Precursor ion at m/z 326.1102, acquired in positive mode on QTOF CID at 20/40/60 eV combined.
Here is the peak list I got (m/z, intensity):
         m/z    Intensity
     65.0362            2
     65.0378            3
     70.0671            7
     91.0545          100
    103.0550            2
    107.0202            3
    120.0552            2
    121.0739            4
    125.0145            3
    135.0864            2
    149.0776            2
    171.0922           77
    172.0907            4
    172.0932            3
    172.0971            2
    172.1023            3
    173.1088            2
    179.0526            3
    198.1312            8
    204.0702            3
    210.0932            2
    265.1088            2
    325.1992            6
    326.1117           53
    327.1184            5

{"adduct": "[M+Na]+", "formula": "C15H17N3O4", "precursor_ion": "C15H17N3NaO4+", "diagnostic_ions": "91.0545 = benzyl/tropylium; 70.0671 = pyrrolinium (proline/pyrrolidine immonium)", "groups": "amide; alcohol; methoxy; benzene ring; pyrrolidine", "smiles": "COc1cccc(C2CC(O)CN2C(=O)c2noc(C)n2)c1", "name": "5-(3-methoxyphenyl)-1-(5-methyl-1,2,4-oxadiazole-3-carbonyl)pyrrolidin-3-ol"}
